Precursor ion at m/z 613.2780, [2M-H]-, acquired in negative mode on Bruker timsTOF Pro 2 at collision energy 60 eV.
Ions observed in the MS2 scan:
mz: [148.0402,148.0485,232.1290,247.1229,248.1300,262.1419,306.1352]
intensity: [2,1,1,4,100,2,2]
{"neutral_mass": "307.1420", "formula": "C16H21NO5", "smiles": "Cc1cc(OCC(=O)O)ccc1NC(=O)C1(C)CCCOC1"}
